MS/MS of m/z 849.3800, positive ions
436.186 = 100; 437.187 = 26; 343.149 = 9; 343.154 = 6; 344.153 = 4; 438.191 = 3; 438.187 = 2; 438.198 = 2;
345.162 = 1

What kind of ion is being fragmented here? [2M+Na]+
Molecular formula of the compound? C22H27N3O5
Which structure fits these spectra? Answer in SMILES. O=C(CN1CCN(C(=O)c2ccc(COc3ccccc3)o2)CC1)N1CCOCC1
Can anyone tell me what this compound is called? 1-(morpholin-4-yl)-2-{4-[5-(phenoxymethyl)furan-2-carbonyl]piperazin-1-yl}ethan-1-one
Instrument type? Bruker timsTOF Pro 2
Collision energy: 20/40/60 eV combined
CCS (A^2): 286.1
